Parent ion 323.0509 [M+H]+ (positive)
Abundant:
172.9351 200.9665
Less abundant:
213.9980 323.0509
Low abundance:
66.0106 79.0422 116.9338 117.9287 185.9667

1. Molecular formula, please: C13H15BrN4O
2. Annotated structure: CCn1cc(Br)c(C(=O)N(C)c2cccc(C)n2)n1
3. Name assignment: 4-bromo-1-ethyl-N-methyl-N-(6-methylpyridin-2-yl)-1H-pyrazole-3-carboxamide
4. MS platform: Bruker timsTOF Pro 2
5. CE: 20/40/60 eV combined
6. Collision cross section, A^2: 165.0
